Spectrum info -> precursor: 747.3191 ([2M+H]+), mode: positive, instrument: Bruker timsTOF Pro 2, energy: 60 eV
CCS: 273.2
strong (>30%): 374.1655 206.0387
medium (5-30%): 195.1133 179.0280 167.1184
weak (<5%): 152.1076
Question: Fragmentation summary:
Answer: 206.0387 C9H8N3OS+; 167.1184 C9H15N2O+
Question: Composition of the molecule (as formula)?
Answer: C18H23N5O2S
Question: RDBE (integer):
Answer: 10
Question: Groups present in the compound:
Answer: amide, lactam, piperidine, pyrazole, thiazole
Question: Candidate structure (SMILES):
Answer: n1(-c2nc(CC)cs2)cc(C(=O)N2CCC3(CCN(C)C3=O)CC2)cn1
